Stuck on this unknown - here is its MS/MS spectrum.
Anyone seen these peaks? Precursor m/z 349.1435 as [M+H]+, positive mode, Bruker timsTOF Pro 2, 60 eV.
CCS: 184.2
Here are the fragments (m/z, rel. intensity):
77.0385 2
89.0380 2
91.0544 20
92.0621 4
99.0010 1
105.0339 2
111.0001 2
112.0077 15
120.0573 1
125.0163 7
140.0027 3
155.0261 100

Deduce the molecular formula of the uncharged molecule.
C17H21ClN4O2
Which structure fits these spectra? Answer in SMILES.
c1(CN2CCN(c3nccc(OC)n3)CC2)ccc(OC)cc1Cl
